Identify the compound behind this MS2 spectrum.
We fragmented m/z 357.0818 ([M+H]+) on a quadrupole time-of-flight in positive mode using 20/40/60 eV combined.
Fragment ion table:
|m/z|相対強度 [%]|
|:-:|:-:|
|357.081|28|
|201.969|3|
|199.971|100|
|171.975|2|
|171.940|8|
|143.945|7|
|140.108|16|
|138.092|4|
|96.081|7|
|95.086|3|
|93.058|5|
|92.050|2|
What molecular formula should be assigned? C15H21BrN2O3
Detected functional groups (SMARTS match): carboxylic acid; amide; piperidine; aryl bromide
Proposed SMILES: C(CC1CCCN(C(=O)c2cc(Br)cn2CC)C1)C(=O)O
